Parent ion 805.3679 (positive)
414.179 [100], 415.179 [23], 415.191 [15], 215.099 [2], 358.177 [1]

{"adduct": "[2M+Na]+", "formula": "C23H25N3O3", "smiles": "N#Cc1cccc(OCCN2CCCCC2C(=O)Nc2ccc3c(c2)CCO3)c1", "instrument": "Bruker timsTOF Pro 2", "collision_energy": "20 eV", "ccs": "282.2"}
